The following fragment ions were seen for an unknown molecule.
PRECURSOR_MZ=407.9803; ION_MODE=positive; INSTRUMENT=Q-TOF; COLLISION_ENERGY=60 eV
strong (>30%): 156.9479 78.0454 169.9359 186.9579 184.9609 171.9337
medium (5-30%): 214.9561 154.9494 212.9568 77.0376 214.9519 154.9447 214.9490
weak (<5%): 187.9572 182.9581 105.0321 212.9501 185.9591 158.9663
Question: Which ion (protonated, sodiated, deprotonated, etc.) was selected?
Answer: [M+H]+
Question: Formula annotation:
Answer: C16H11BrFN3O2S
Question: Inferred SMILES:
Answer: COc1cc(Br)cc(C(=O)Nc2nc(-c3ccc(F)cc3)ns2)c1
Question: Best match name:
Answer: 3-bromo-N-[3-(4-fluorophenyl)-1,2,4-thiadiazol-5-yl]-5-methoxybenzamide
